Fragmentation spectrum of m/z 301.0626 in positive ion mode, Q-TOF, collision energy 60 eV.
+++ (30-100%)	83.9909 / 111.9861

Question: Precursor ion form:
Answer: [M+H]+
Question: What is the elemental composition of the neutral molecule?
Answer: C13H11F3N2OS
Question: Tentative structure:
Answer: CCN(C(=O)c1cscn1)c1ccc(C(F)(F)F)cc1
